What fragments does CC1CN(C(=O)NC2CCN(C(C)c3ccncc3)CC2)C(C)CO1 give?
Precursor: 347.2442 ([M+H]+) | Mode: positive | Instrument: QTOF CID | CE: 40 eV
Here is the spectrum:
<moz>84.0456 84.0819 106.0661 127.0877 142.0872 153.1032 189.1394 232.1455</moz>
<rel_int>23 11 100 20 11 15 15 57</rel_int>
CCS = 187.6
